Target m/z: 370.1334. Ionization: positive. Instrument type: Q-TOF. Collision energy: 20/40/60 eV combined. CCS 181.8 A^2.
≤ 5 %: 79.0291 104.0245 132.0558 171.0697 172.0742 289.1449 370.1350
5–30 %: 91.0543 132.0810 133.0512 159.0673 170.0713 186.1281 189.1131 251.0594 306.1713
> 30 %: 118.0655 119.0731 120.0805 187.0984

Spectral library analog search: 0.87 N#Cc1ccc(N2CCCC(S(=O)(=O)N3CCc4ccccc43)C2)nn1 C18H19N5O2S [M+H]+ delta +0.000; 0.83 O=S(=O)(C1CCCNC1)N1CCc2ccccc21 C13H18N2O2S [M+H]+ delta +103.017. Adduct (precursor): [M+H]+. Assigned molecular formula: C18H19N5O2S. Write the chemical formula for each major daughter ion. 187.0984 C10H11N4+; 119.0731 C8H9N+; 118.0655 C8H8N+. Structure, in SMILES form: N#Cc1nccnc1N1CCCC(S(=O)(=O)N2CCc3ccccc32)C1.
